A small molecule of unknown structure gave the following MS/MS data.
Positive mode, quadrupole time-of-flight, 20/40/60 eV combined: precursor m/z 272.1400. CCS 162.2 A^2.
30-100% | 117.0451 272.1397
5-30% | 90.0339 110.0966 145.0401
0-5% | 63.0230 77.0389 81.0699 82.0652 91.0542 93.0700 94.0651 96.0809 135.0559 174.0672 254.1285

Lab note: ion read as [M+H]+, so M = 272.1400 - 1.0073 = 271.1327 Da.
10 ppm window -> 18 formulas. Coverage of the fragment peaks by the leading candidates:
C8H17N9S -0.1 ppm, 90%
C15H17N3O2 +2.4 ppm, 100%
C8H14FN9O +8.1 ppm, 95%
Final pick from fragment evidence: C15H17N3O2, at +2.4 ppm, RDBE 9.
Diagnostic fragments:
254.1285 C15H16N3O+, loss of water (H2O)
174.0672 C9H8N3O+, loss of C6H10O
145.0401 C8H5N2O+, loss of C7H13NO
117.0451 C7H5N2+, loss of C8H13NO2
110.0966 C7H12N+, loss of C8H6N2O2
90.0339 C6H4N+, loss of C9H14N2O2
63.0230 C5H3+, loss of C10H15N3O2
Each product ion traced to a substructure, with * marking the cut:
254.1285 *CC1CCCN(C(=O)c2ccc(C#N)c(C)n2)C1C*
174.0672 *CN(*)C(=O)c1ccc(C#N)c(C)n1
145.0401 *C(=O)c1ccc(C#N)c(C)n1
117.0451 *c1ccc(C#N)c(C)n1
The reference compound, Cc1nc(C(=O)N2CCCC3COCC32)ccc1C#N, has the formula C15H17N3O2.
